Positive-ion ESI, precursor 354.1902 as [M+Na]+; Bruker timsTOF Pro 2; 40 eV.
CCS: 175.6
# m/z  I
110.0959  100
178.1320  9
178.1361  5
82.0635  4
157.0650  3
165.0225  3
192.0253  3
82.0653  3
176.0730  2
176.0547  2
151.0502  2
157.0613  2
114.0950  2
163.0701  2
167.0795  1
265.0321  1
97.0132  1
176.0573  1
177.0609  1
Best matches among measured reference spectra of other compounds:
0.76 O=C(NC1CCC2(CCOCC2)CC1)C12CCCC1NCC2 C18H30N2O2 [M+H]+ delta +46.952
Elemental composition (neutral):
C17H25N5O2
How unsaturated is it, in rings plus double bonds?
8
What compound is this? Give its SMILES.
c1cnn(CC2CCCCN2Cc2noc(C3CCOCC3)n2)c1
Compound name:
1-{[5-(oxan-4-yl)-1,2,4-oxadiazol-3-yl]methyl}-2-[(1H-pyrazol-1-yl)methyl]piperidine
